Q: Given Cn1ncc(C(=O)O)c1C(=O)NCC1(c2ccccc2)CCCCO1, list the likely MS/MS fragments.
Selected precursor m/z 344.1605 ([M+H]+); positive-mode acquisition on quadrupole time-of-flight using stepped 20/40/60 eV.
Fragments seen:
# large [> 30 %]
175.1127 [C12H15O+], 91.0548 [C7H7+], 152.0465 [C6H6N3O2+]
# medium [5–30 %]
129.0704 [C10H9+], 170.0571 [C6H8N3O3+], 106.0657 [C7H8N+], 131.0859 [C10H11+], 128.0629 [C10H8+], 105.0341 [C7H5O+], 142.0783 [C11H10+], 164.0462 [C7H6N3O2+], 157.1019 [C12H13+], 134.0353 [C6H4N3O+], 71.0496 [C4H7O+], 153.0300 [C6H5N2O3+], 204.1029 [C12H14NO2+], 308.1406 [C18H18N3O2+], 115.0551 [C9H7+], 109.0404 [C5H5N2O+], 161.0969 [C11H13O+]
CCS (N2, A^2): 177.1
